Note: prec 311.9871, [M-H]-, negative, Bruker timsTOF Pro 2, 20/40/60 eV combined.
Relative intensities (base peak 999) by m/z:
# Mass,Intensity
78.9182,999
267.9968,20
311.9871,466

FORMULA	C12H12BrNO4
DIAGNOSTIC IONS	78.9182 = bromide
RDBE	7
GROUPS	carboxylic acid, amide, methoxy, benzene ring, aryl bromide
SMILES	Brc1ccc(OC)cc1C(=O)NC1(C(=O)O)CC1
